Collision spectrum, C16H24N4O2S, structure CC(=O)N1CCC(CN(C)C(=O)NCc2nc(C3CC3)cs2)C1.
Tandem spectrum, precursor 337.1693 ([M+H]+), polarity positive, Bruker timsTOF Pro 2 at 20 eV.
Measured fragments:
"MZ","INTENSITY","ion"
"138.0376","5","C7H8NS+"
"157.1340","100","C8H17N2O+"
"181.0434","31","C8H9N2OS+"
"337.1698","14","C16H25N4O2S+"
Collision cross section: 174.4
